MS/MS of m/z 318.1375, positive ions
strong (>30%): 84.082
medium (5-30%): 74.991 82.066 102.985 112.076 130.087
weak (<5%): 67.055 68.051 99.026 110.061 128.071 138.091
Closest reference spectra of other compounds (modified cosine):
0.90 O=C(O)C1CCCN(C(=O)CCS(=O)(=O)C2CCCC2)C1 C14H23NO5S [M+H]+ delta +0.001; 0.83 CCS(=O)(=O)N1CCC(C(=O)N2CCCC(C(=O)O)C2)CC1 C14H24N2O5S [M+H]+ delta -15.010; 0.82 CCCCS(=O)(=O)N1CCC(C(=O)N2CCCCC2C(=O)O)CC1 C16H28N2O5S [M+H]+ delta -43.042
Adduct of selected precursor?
[M+H]+
What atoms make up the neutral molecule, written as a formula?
C14H23NO5S
Main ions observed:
130.087 C6H12NO2+, 128.071 C6H10NO2+, 112.076 C6H10NO+, 102.985 C3H3O2S+, 84.082 C5H10N+, 82.066 C5H8N+, 74.991 C2H3OS+
Annotation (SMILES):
CC1(C(=O)O)CCN(C(=O)CCS(=O)(=O)C2CCCC2)C1
Instrument:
Bruker timsTOF Pro 2
Collision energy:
60 eV
Collision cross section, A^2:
174.4
